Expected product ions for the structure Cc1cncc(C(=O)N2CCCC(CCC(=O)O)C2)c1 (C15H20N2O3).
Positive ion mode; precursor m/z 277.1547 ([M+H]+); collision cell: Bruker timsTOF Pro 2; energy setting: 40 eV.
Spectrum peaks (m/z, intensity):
277.155 3 C15H21N2O3+
156.102 9 C8H14NO2+
138.092 3 C8H12NO+
122.060 100 C7H8NO+
120.045 62 C7H6NO+
96.081 10 C6H10N+
95.086 2 C7H11+
94.065 24 C6H8N+
92.050 50 C6H6N+
67.054 2 C5H7+
65.039 3 C5H5+
